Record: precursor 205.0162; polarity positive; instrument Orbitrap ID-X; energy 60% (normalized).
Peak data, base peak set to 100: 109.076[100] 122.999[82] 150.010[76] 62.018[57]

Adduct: [M+H-H2O]+
Neutral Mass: 222.0196
Formula: C10H7ClN2O2
Smiles: O=C(O)c1cn[nH]c1-c1ccc(Cl)cc1
